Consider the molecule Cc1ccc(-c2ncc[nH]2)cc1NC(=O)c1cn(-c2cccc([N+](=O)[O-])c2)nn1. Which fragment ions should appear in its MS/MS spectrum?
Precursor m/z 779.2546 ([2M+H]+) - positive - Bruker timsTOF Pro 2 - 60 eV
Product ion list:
[(117.0570,110)[C8H7N+] (172.0872,116)[C10H10N3+] (184.0862,374)[C11H10N3+] (200.0814,999)[C11H10N3O+] (224.0818,163) (315.1237,145) (362.1249,410) (390.1316,990)[C19H16N7O3+]]
